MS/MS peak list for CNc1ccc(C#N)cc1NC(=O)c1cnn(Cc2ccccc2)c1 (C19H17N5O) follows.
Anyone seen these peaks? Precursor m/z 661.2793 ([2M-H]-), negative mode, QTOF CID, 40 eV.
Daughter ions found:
157.076,4
172.052,9
285.115,9
312.126,11
330.136,100
CCS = 252.9
